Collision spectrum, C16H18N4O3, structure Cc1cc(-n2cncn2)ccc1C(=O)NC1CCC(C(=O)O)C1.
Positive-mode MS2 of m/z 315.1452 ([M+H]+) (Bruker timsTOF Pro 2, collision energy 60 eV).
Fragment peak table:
| Peak m/z | abundance (%) |
| --- | --- |
| 77.0389 | 37 |
| 78.0355 | 24 |
| 89.0391 | 9 |
| 104.0503 | 100 |
| 106.0652 | 4 |
| 131.0611 | 14 |
| 132.0451 | 43 |
| 133.0773 | 4 |
| 158.0713 | 11 |
| 159.0562 | 17 |
| 186.0666 | 10 |
| 203.0927 | 3 |
